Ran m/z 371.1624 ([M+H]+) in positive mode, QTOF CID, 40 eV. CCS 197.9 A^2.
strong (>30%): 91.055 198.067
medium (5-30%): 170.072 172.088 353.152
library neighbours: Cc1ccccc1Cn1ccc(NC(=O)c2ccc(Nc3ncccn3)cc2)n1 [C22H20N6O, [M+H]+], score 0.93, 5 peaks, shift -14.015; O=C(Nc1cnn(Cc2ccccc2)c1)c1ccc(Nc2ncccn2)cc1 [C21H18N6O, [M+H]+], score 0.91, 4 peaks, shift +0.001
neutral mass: 370.1542
formula: C21H18N6O
fragments: 353.152 C21H17N6+, 198.067 C11H8N3O+, 172.088 C10H10N3+, 170.072 C10H8N3+, 91.055 C7H7+
smiles: O=C(Nc1ccn(Cc2ccccc2)n1)c1ccc(Nc2ncccn2)cc1
